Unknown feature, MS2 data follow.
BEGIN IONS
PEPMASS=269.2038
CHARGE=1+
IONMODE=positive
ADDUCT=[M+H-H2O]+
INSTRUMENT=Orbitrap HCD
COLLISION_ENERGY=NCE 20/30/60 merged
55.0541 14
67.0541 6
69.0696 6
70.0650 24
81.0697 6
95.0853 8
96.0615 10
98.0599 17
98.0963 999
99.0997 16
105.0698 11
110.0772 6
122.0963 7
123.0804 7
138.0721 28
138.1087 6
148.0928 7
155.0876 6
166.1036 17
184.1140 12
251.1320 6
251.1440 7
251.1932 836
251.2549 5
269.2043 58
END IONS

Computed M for [M+H-H2O]+: 269.2038 + 17.0033 = 286.2071
The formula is C13H27BN2O4 (+2.4 ppm, RDBE 2).
Observed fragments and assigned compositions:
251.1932 C13H24BN2O2+, loss of water (H2O)
98.0963 C6H12N+, loss of C7H14BNO3
Cleaved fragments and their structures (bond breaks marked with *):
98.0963 *CN1CCCCC1
We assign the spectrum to Arginase inhibitor 1, formula C13H27BN2O4, SMILES NC(CCCCB(O)O)(CCN1CCCCC1)C(=O)O.
